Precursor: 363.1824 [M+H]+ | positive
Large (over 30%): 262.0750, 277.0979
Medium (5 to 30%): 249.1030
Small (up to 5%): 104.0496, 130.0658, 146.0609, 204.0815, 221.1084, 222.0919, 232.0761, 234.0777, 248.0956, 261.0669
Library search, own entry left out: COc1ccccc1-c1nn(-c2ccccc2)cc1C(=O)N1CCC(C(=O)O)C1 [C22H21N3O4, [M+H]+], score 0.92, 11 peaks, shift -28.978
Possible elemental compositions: C10H25ClF2N8O2 (-1.6 ppm), C21H22N4O2 (+2.3 ppm), C20H26O6 (+6.0 ppm), C15H27ClN4O4 (+8.4 ppm); 66 CHNOPSFCl formulas within 10 ppm
Elemental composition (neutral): C21H22N4O2
Interpreted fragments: 277.0979 C17H13N2O2+, 262.0750 C16H10N2O2+, 261.0669 C16H9N2O2+, 249.1030 C16H13N2O+, 221.1084 C15H13N2+
Write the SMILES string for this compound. c1(-c2nn(-c3ccccc3)cc2C(=O)NC2CCNC2)ccccc1OC
What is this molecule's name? 3-(2-methoxyphenyl)-1-phenyl-N-(pyrrolidin-3-yl)-1H-pyrazole-4-carboxamide
MS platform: Bruker timsTOF Pro 2
Energy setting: 40 eV
CCS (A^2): 194.5
